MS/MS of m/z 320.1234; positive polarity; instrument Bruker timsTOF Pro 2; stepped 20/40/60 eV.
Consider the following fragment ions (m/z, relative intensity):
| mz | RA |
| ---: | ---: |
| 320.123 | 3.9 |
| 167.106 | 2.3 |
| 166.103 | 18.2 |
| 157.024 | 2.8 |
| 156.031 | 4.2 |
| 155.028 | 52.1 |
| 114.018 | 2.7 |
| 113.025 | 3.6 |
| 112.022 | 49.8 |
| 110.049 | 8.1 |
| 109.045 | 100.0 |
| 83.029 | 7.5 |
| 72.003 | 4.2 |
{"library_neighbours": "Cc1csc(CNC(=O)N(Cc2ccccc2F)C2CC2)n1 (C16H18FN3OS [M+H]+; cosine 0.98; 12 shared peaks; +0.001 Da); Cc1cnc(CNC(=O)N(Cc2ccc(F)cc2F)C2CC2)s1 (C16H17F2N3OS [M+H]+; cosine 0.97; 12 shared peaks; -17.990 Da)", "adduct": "[M+H]+", "formula": "C16H18FN3OS", "diagnostic_ions": "109.045 = fluorobenzyl", "smiles": "Cc1csc(CNC(=O)N(Cc2ccc(F)cc2)C2CC2)n1"}
